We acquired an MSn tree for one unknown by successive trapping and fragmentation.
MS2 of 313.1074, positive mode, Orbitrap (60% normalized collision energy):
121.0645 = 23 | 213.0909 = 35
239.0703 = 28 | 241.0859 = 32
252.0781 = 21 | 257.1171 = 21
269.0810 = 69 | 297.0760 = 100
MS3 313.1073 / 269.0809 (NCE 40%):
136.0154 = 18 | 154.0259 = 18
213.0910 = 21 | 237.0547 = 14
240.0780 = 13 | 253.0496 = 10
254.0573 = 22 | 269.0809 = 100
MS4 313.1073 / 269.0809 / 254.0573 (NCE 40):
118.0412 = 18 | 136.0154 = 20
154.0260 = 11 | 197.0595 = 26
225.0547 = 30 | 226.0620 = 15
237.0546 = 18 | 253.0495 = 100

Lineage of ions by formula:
C18H17O5+, minus C2H4O gives C16H13O4+, minus CH3 gives C15H10O4+
adduct: [M+H]+
formula: C18H16O5
class: Phenylpropanoids and polyketides > Isoflavonoids
np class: Shikimates and Phenylpropanoids > Isoflavonoids
name: 4',6,7-Trimethoxyisoflavone
smiles: COc1ccc(-c2coc3cc(OC)c(OC)cc3c2=O)cc1
